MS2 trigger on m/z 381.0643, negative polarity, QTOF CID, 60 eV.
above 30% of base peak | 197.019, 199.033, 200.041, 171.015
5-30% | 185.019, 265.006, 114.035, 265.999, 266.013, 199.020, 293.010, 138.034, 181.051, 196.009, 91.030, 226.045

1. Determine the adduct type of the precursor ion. [M-H]-
2. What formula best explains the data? C16H13F3N4O2S
3. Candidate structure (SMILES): CC(C)n1ncc2c(C(=O)O)cc(C=Cc3cnc(C(F)(F)F)s3)nc21
